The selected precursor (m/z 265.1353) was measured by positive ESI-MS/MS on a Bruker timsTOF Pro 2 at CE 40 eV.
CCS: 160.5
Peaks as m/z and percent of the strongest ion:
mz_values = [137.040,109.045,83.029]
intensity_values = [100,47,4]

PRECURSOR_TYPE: [M+H]+. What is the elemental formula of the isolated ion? C14H18FN2O2+. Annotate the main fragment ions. 137.040 C8H6FO+, 109.045 C7H6F+. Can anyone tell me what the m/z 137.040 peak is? C8H6FO+. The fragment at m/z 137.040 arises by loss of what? C6H12N2O. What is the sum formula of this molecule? C14H17FN2O2. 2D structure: Cc1cc(C(=O)N2CCOC3CNCC32)ccc1F.
